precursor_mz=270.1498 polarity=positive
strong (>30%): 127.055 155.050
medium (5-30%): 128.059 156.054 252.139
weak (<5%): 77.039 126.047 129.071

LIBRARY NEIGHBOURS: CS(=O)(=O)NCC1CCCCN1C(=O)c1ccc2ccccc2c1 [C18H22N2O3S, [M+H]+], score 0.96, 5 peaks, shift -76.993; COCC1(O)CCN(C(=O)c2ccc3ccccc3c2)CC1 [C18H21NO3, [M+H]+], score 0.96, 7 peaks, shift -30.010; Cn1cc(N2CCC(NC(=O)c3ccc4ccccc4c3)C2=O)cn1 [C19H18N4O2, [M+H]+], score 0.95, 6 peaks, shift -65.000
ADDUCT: [M+H]+
FORMULA: C17H19NO2
NEUTRAL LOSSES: H2O (water) to 252.139
SMILES: C1(CNC(=O)c2ccc3ccccc3c2)CCCC1O
INSTRUMENT: Bruker timsTOF Pro 2
COLLISION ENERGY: stepped 20/40/60 eV
CCS: 240.0
